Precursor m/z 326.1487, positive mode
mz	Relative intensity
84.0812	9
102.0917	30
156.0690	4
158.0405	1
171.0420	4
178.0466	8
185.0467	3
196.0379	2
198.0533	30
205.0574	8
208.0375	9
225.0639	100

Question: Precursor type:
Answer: [M+H]+
Question: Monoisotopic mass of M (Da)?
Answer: 325.1402
Question: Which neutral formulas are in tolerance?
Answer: C13H19F4N3O2 (+0.3 ppm), C18H22ClF2N (+1.7 ppm), C16H18F3N3O (+3.8 ppm), C11H25ClN5O2P (-6.2 ppm), C12H25Cl2N5O (-6.7 ppm); 37 CHNOPSFCl formulas within 10 ppm
Question: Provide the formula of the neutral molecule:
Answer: C16H18F3N3O
Question: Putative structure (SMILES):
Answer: OC1CCC(NCc2c[nH]nc2-c2ccc(C(F)(F)F)cc2)C1
Question: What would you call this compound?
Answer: (1R,3S)-3-[({3-[4-(trifluoromethyl)phenyl]-1H-pyrazol-4-yl}methyl)amino]cyclopentan-1-ol
Question: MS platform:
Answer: Bruker timsTOF Pro 2
Question: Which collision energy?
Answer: 40 eV
